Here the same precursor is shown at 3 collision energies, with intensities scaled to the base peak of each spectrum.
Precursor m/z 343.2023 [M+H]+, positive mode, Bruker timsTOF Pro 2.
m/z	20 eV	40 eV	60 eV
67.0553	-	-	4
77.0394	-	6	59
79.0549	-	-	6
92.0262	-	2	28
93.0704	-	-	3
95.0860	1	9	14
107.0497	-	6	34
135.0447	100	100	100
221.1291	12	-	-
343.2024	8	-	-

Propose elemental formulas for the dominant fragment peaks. 221.1291 C12H17N2O2+, 135.0447 C8H7O2+, 107.0497 C7H7O+, 95.0860 C7H11+, 92.0262 C6H4O+, 77.0394 C6H5+. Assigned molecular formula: C20H26N2O3. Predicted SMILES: COc1ccc(C(=O)N2CCN(C(=O)CC3=CCCCC3)CC2)cc1.
